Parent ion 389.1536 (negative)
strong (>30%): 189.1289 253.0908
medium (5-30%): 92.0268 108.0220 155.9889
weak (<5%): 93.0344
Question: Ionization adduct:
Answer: [M-H]-
Question: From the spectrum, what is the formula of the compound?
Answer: C20H26N2O4S
Question: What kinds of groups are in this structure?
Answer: sulfonamide, benzene ring
Question: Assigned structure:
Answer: Cc1noc(C2CC2)c1NS(=O)(=O)c1ccc(OCC2CCCCC2)cc1
Question: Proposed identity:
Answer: 4-(cyclohexylmethoxy)-N-(5-cyclopropyl-3-methyl-1,2-oxazol-4-yl)benzene-1-sulfonamide
Question: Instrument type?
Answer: Bruker timsTOF Pro 2
Question: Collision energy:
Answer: 40 eV
Question: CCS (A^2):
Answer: 201.5
